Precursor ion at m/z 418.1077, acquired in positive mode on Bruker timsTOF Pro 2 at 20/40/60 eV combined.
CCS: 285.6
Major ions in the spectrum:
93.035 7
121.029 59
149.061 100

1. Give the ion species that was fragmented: [M+H]+
2. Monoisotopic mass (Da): 417.0995
3. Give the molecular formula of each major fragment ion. 149.061 C9H9O2+, 121.029 C7H5O2+, 93.035 C6H5O+
4. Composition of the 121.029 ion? C7H5O2+
5. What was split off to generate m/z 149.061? C10H11N3O4S
6. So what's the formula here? C19H19N3O6S
7. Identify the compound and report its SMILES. CCOc1ccccc1C(=O)Oc1cc(N)n(S(=O)(=O)c2ccc(OC)cc2)n1
8. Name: 5-amino-1-(4-methoxybenzenesulfonyl)-1H-pyrazol-3-yl 2-ethoxybenzoate
